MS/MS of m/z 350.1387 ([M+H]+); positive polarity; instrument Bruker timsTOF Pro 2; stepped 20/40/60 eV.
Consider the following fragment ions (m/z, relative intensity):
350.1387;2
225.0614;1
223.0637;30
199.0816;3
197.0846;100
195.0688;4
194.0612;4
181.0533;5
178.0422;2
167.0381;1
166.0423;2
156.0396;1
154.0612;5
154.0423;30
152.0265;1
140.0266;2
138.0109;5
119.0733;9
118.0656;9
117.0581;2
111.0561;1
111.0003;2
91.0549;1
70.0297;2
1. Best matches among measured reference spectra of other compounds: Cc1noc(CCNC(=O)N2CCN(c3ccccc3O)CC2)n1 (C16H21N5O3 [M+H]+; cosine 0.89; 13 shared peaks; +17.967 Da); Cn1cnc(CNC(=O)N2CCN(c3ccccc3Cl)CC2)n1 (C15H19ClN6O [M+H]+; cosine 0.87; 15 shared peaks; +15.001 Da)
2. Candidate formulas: C16H20ClN5O2 (+2.5 ppm), C14H16F5N5 (-3.3 ppm), C14H24NO7P (+6.8 ppm), C19H16FN5O (-7.1 ppm); 72 CHNOPSFCl formulas within 10 ppm
3. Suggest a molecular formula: C16H20ClN5O2
4. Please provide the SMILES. Cc1noc(CCNC(=O)N2CCN(c3ccccc3Cl)CC2)n1
